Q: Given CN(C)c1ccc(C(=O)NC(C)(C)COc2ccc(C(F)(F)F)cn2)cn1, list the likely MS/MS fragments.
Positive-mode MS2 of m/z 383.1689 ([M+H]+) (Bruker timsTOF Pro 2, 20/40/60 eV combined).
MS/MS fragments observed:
small (0-5%) | 80.051, 93.058, 121.077, 148.088, 166.098
medium (5-30%) | 94.066
large (30-100%) | 149.071 [C8H9N2O+], 220.145
